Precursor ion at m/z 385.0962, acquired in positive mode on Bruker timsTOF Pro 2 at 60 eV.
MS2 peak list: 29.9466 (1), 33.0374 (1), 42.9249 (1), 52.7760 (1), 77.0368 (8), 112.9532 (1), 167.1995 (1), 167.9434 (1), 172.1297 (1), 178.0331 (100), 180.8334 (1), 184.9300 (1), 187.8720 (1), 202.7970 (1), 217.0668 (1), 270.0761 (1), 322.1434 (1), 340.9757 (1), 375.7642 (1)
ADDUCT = [M+H]+
NEUTRAL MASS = 384.0892
FORMULA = C18H16N4O4S
RDBE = 13
GROUPS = ester; amide; pyridine; thiophene; imidazole
SMILES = NC(=O)c1c(NC(=O)COC(=O)c2ccn3ccnc3c2)sc2c1CCC2
